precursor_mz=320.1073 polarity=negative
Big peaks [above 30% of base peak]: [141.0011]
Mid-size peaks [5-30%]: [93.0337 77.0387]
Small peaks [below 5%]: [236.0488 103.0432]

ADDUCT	[M-H]-
FORMULA	C15H19N3O3S
SMILES	Cc1c(NS(=O)(=O)c2ccccc2)cnn1C1CCOCC1
NAME	N-[5-methyl-1-(oxan-4-yl)-1H-pyrazol-4-yl]benzenesulfonamide
INSTRUMENT	Bruker timsTOF Pro 2
COLLISION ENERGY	60 eV
CCS	187.3
